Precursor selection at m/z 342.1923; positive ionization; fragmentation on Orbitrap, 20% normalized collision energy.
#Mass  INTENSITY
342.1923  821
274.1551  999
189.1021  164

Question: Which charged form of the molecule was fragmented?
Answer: [M+H]+
Question: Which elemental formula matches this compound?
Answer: C18H23N5O2
Question: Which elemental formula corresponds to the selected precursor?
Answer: C18H24N5O2+
Question: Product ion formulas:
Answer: 274.1551 C15H20N3O2+, 189.1021 C11H13N2O+
Question: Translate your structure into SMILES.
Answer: Cc1ccc(N2CCN(CC(=O)NCCCn3ccnc3)C2=O)cc1
